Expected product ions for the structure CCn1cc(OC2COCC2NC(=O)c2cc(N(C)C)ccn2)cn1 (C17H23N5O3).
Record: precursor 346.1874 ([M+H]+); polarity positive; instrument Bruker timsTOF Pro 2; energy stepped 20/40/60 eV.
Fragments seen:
low: 148.087,328.177,94.066,136.100,161.108,79.042,149.072,204.114,176.119
mid: 122.084,106.054,166.098,162.113
high: 346.188,121.077,149.108
CCS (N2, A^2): 182.7
